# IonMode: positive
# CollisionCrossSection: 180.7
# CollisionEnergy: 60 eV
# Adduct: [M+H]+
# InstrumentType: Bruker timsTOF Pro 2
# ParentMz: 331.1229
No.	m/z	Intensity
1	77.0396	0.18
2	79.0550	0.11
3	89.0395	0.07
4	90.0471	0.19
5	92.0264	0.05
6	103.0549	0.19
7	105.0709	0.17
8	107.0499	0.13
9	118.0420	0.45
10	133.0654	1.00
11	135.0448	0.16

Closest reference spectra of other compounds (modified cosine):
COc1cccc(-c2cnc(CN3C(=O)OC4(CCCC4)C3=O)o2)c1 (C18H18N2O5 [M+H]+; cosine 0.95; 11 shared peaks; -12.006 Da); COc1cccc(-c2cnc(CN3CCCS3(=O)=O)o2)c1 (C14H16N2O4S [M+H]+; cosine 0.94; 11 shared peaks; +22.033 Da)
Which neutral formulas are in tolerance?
C11H21F2N2O5P (0.0 ppm), C10H17F3N4O5 (+1.6 ppm), C16H18N4O2S (+1.7 ppm), C13H20Cl2N6 (+9.0 ppm); 68 CHNOPSFCl formulas within 10 ppm
Proposed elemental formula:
C16H18N4O2S
Peak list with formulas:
107.0499 C7H7O+, 90.0471 C7H6+, 89.0395 C7H5+, 79.0550 C6H7+, 77.0396 C6H5+
Functional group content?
methoxy, thioether, benzene ring
2D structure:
CCn1c(C)nnc1SCc1ncc(-c2cccc(OC)c2)o1
